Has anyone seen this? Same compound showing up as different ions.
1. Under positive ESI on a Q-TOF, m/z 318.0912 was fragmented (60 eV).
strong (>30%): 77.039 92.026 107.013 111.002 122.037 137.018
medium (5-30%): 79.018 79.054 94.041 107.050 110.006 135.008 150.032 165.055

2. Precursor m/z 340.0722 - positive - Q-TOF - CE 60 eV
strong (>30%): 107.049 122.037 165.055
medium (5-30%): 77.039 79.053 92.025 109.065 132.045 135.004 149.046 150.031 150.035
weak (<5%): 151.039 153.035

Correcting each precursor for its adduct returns 317.0839 from 318.0912 as [M+H]+, 317.0830 from 340.0722 as [M+Na]+.
- Which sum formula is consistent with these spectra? C15H15N3O3S
- Annotate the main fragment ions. from the [M+Na]+ precursor, 165.055 C9H9O3+; 149.046 C8H7NO2+; 109.065 C7H9O+; 107.049 C7H7O+; 77.039 C6H5+
- SMILES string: O=C(NCc1cn2ccsc2n1)c1cc(OC)ccc1OC
